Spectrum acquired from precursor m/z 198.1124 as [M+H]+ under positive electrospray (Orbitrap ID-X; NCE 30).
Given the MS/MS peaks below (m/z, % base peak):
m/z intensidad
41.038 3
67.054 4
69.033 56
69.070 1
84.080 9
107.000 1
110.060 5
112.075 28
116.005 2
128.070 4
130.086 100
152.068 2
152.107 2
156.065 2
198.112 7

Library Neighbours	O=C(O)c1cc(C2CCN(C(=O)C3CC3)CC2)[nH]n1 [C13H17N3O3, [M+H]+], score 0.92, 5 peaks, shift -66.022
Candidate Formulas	C10H15NO3 (-0.4 ppm), C8H17F2NS (+0.7 ppm), C5H16ClN5O (+4.0 ppm)
Formula	C10H15NO3
Precursor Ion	C10H16NO3+
Fragments	130.086 C6H12NO2+; 112.075 C6H10NO+; 110.060 C6H8NO+; 84.080 C5H10N+; 69.033 C4H5O+
Smiles	O=C(O)C1CCN(C(=O)C2CC2)CC1
